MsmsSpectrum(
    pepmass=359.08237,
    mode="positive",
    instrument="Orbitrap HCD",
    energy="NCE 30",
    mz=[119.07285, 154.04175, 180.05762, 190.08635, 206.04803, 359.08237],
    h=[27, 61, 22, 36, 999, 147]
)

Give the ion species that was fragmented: [M+H]+
Exact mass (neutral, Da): 358.0752
Formulas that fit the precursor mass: C18H16Cl2N4 (-0.3 ppm), C21H11FN2O3 (-0.8 ppm), C12H22O8S2 (-1.4 ppm), C16H20ClFN2S2 (+2.9 ppm), C14H16F2N4OS2 (+4.8 ppm); 68 CHNOPSFCl formulas within 5 ppm
Determine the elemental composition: C18H16Cl2N4
Annotated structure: c1(Cl)ccc(N2CCN(c3nc4ccccc4nc3Cl)CC2)cc1
